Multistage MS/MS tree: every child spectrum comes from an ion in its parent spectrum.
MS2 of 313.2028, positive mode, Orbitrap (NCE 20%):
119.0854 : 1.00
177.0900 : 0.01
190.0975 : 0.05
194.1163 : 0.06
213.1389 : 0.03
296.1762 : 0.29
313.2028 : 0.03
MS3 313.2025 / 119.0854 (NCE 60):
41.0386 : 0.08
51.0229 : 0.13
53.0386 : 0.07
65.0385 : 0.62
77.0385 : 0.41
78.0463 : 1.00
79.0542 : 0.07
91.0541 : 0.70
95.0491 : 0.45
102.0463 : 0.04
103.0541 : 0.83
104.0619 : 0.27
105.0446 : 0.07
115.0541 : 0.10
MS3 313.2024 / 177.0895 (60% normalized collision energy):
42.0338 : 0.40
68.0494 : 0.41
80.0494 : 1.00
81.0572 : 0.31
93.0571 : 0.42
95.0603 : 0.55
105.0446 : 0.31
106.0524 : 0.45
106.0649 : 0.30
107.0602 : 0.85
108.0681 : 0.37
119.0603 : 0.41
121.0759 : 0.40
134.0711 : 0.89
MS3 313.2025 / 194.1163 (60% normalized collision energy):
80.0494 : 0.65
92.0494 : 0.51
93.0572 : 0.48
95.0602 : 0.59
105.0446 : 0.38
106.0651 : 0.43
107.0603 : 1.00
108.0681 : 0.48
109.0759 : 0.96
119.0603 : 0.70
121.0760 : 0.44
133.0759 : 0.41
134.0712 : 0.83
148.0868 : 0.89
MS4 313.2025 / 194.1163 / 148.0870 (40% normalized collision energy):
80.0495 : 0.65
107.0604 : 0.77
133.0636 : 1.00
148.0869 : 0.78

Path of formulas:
C18H25N4O+, minus C9H14N4O gives C9H11+
C18H25N4O+, minus C9H14N gives C9H11N3O+
C18H25N4O+, minus C9H11 gives C9H14N4O+, minus CH4NO gives C8H10N3+
Precursor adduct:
[M+H]+
Suggest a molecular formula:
C18H24N4O
Propose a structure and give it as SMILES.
CCc1cccc(CNC2CCC(=O)NC2c2cnn(C)c2)c1
